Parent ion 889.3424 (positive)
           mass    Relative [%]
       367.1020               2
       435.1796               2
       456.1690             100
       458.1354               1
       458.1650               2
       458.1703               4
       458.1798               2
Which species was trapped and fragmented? [2M+Na]+
Which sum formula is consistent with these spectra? C20H27N5O4S
MS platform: Bruker timsTOF Pro 2
Which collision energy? 40 eV
Collision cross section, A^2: 280.2
